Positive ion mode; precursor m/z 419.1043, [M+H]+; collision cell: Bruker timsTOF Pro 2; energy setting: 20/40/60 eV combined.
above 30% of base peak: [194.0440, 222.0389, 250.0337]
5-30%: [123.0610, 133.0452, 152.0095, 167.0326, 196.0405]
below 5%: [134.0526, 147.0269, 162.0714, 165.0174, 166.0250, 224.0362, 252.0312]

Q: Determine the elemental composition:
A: C21H17F3N2O2S
Q: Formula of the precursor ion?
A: C21H18F3N2O2S+
Q: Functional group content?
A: amide, benzene ring, thiazole, aryl fluoride
Q: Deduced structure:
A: Cc1sc(=O)n(CC(=O)N2CCCc3c(F)cc(F)cc32)c1-c1ccc(F)cc1
